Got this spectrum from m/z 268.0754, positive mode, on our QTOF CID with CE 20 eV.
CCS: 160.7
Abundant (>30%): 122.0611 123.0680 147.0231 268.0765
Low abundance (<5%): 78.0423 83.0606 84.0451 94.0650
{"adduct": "[M+H]+", "candidate_formulas": "C19H9NO (-1.1 ppm), C11H13N3O3S (+1.4 ppm), C8H14FN3O4S (-2.9 ppm), C11H16ClF2NS (+7.9 ppm), C9H10FN7S (-7.9 ppm); 28 CHNOPSFCl formulas within 10 ppm", "formula": "C11H13N3O3S", "precursor_ion": "C11H14N3O3S+", "smiles": "c1ccc(NS(=O)(=O)c2cnn(C)c2)c(O)c1C", "name": "N-(2-hydroxy-3-methylphenyl)-1-methyl-1H-pyrazole-4-sulfonamide"}
